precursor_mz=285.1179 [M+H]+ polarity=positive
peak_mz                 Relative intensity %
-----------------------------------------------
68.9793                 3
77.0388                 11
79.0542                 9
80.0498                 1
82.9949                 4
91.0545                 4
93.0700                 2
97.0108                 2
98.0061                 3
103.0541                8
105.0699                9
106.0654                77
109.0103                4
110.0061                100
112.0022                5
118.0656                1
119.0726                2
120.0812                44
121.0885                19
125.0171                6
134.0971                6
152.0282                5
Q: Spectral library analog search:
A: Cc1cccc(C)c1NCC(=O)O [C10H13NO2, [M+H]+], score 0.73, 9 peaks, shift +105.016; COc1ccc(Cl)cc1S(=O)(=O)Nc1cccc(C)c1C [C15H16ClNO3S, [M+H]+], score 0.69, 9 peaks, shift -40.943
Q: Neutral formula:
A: C15H16N4S
Q: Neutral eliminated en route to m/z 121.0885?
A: C7H6N3S
Q: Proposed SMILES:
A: Cc1ccc(C)c(NCc2nc(-c3cccs3)n[nH]2)c1
Q: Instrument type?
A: Bruker timsTOF Pro 2
Q: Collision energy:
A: 60 eV
Q: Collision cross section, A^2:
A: 170.7
